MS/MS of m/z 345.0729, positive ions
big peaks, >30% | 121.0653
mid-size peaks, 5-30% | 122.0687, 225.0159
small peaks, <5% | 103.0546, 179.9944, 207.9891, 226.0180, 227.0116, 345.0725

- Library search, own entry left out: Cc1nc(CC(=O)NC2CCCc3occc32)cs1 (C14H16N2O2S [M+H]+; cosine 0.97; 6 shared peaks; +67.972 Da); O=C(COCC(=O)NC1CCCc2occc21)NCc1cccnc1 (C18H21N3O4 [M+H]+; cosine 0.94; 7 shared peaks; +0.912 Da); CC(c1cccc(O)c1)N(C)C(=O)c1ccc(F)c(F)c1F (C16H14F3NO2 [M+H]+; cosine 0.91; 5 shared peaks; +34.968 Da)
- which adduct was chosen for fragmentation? [M+H]+
- Based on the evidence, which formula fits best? C17H16N2O2S2
- Which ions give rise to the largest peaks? 225.0159 C9H9N2OS2+, 121.0653 C8H9O+
- Elucidated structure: O=C(Cc1csc(-c2ccsc2)n1)NC1CCCc2occc21
- Which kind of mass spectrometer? Bruker timsTOF Pro 2
- CE: 20 eV
- CCS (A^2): 184.3
